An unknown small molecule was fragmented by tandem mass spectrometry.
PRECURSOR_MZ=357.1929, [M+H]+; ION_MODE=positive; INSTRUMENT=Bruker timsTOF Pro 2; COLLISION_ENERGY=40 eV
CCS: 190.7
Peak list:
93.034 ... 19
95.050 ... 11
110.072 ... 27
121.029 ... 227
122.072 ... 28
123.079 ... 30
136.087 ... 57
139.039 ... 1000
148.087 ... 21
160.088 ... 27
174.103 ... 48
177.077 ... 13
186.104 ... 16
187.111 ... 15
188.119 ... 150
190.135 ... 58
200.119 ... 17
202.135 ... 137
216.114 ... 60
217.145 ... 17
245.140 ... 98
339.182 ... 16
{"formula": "C19H24N4O3", "smiles": "Cc1oc(C(=O)N2CC(c3nc(C4CC4)n[nH]3)C(C3CC3)C2)cc1CO"}
